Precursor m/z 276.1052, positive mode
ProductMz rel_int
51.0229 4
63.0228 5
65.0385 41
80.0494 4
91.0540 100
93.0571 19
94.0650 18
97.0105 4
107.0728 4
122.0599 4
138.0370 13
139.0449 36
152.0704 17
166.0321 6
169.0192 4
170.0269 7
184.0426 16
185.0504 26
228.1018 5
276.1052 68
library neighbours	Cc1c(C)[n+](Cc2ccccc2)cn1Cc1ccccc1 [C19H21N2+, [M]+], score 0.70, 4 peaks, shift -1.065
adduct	[M+H]+
formula	C15H17NO2S
fragments	185.0504 C8H11NO2S+, 184.0426 C8H10NO2S+, 152.0704 C8H10NO2+, 139.0449 C7H9NS+, 138.0370 C7H8NS+, 94.0650 C6H8N+, 93.0571 C6H7N+, 91.0540 C7H7+
groups	methoxy, thioether, benzene ring, pyridine
smiles	COc1cc(C)nc(OC)c1SCc1ccccc1
instrument	Orbitrap ID-X, MSn scans merged into one pseudo-MS2
collision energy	stepped or merged NCE 20/30/40/60
